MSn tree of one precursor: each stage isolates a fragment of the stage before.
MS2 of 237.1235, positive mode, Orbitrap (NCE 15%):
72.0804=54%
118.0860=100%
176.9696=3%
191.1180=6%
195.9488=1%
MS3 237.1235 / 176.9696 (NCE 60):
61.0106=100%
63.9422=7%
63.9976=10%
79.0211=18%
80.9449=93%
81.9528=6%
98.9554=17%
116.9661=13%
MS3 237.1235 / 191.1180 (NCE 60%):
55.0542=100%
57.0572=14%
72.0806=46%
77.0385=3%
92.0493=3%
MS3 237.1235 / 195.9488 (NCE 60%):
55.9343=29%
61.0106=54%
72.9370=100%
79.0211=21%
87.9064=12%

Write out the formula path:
C12H17N2O3+, minus CH2O2 gives C11H15N2O+
- Ion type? [M+H]+
- Suggest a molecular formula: C12H16N2O3
- Candidate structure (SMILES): CC(C)C(NC(=O)Nc1ccccc1)C(=O)O
